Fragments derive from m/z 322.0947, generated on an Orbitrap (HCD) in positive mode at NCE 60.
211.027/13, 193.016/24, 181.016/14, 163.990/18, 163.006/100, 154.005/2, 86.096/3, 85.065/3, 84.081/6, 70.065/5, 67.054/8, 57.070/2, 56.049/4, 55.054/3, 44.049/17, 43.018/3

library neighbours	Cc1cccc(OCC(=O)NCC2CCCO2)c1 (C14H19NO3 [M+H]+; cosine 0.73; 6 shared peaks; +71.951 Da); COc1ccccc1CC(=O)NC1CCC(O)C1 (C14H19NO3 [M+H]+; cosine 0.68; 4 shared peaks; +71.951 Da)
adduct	[M+H]+
candidate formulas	C10H17Cl2N7O (+0.8 ppm), C15H16ClN3O3 (-1.9 ppm), C14H13F2N5S (+4.5 ppm), C16H11F4N3 (-4.6 ppm); 34 CHNOPSFCl formulas within 5 ppm
formula	C15H16ClN3O3
precursor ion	C15H17ClN3O3+
smiles	O=C(Cn1cnc2cc(Cl)ccc2c1=O)NCC1CCCO1
